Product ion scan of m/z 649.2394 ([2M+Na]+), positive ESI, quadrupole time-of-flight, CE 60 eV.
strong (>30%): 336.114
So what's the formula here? C17H19N3OS.
